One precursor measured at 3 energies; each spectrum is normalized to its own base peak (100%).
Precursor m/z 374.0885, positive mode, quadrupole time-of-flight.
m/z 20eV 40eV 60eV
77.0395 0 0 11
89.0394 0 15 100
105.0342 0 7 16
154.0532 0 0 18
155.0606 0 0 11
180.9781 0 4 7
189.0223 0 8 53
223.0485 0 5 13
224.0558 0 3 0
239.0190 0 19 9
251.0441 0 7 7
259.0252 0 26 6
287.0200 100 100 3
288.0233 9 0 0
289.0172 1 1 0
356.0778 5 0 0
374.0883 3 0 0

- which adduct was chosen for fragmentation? [M+H]+
- Candidate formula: C16H15ClF3N3O2
- Report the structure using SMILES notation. FC(F)(F)c1nn(Cc2ccc(C(=O)NC3(CO)CC3)cc2)cc1Cl
- Compound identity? 4-{[4-chloro-3-(trifluoromethyl)-1H-pyrazol-1-yl]methyl}-N-[1-(hydroxymethyl)cyclopropyl]benzamide
